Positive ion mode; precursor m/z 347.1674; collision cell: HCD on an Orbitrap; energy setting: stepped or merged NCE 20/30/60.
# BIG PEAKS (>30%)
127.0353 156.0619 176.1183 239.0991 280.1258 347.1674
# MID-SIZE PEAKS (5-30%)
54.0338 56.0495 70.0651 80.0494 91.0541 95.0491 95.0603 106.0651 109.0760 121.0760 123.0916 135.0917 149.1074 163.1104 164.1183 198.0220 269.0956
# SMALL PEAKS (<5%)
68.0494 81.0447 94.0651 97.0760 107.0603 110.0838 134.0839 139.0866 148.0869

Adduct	[M+H]+
Formula	C18H20F2N4O
Smiles	C1Cn2nc(C3CC3)cc2CN1CC(=O)NCc1cc(F)cc(F)c1
